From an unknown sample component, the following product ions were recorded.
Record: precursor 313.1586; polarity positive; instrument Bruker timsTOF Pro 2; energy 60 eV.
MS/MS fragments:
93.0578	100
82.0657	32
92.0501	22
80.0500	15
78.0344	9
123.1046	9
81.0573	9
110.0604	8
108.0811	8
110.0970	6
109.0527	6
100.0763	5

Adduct [M+H]+ -> M = 313.1586 - 1.0073 = 312.1513 Da
Elemental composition C15H24N2O3S (+1.8 ppm, RDBE 5), picked from 35 formulas within 10 ppm.
Subformula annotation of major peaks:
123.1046 C8H13N+, loss of C7H12NO3S
110.0970 C7H12N+, loss of C8H13NO3S
108.0811 C7H10N+, loss of C8H15NO3S
93.0578 C6H7N+, loss of C9H18NO3S
92.0501 C6H6N+, loss of C9H19NO3S
82.0657 C5H8N+, loss of C10H17NO3S
81.0573 C5H7N+, loss of C10H18NO3S
80.0500 C5H6N+, loss of C10H19NO3S
78.0344 C5H4N+, loss of C10H21NO3S
Confirmed: Cc1ccc(S(=O)(=O)N2CCC(C(C)(C)C)C(O)C2)cn1 (C15H24N2O3S).
